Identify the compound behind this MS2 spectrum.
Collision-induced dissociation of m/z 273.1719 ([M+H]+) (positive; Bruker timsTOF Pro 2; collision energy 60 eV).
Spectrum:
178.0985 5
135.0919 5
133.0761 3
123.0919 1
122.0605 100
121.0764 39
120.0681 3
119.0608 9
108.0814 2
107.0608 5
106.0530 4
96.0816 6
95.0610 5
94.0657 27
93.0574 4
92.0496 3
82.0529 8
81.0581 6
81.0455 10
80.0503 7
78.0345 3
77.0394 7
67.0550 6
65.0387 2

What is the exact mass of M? 272.1637. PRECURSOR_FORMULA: C15H21N4O+. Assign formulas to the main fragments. 122.0605 C7H8NO+, 121.0764 C7H9N2+, 119.0608 C7H7N2+, 94.0657 C6H8N+, 81.0455 C4H5N2+. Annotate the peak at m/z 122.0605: C7H8NO+. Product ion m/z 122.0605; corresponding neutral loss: C8H13N3. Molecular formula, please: C15H20N4O. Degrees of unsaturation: 8. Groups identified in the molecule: amide; imidazole. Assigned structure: Cc1ccc(C(=O)NCC2CCc3nccn3C2)n1C.
